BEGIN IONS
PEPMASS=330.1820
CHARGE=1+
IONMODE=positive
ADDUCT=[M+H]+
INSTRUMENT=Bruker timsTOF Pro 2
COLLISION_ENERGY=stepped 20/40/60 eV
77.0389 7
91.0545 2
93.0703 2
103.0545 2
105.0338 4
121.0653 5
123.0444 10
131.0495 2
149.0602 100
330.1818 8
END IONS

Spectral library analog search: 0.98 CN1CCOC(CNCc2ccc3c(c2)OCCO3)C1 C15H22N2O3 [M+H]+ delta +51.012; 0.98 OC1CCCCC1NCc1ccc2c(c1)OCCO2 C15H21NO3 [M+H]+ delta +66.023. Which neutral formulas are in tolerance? C11H29ClN5O2P (0.0 ppm), C18H23N3O3 (+2.4 ppm), C9H28N7O2PS (-4.7 ppm), C11H28FN5OS2 (+8.5 ppm), C15H24F5NO (-9.4 ppm); 36 CHNOPSFCl formulas within 10 ppm. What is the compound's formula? C18H23N3O3. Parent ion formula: C18H24N3O3+. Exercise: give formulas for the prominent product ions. 149.0602 C9H9O2+, 123.0444 C7H7O2+, 77.0389 C6H5+. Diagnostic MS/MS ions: 91.0545 = benzyl/tropylium, 77.0389 = phenyl. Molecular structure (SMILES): Cc1cnn(CC2CN(Cc3ccc4c(c3)OCCO4)CCO2)c1.
